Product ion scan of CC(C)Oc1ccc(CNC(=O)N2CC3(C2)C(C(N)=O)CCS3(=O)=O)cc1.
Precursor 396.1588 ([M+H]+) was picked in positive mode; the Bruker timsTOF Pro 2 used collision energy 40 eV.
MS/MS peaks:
107.050 ... 100 = C7H7O+
231.044 ... 29
188.038 ... 7 = C7H10NO3S+
143.017 ... 5 = C6H7O2S+
243.044 ... 5
123.069 ... 4 = C7H9NO+
122.061 ... 4 = C7H8NO+
171.012 ... 3 = C7H7O3S+
186.022 ... 3 = C7H8NO3S+
77.039 ... 3 = C6H5+
214.018 ... 3 = C8H8NO4S+
165.066 ... 2 = C8H9N2O2+
CCS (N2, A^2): 200.1
